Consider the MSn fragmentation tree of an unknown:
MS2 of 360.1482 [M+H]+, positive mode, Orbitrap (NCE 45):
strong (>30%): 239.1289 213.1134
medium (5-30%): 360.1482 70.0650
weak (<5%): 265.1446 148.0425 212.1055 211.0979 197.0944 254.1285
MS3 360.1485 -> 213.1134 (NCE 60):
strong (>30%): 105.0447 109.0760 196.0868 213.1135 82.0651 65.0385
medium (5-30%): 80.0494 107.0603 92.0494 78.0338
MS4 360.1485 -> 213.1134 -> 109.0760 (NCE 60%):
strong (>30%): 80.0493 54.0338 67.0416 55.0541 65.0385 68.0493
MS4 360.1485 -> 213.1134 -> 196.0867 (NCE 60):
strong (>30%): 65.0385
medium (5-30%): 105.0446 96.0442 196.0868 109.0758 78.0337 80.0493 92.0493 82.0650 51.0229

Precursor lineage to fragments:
C17H22N5O2S+ -(C5H9NO2S)-> C12H13N4+ -(H3N)-> C12H10N3+
{"formula": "C17H21N5O2S", "smiles": "CS(=O)(=O)NC1CC(Nc2nc(-c3cccnc3)nc3c2CCC3)C1"}
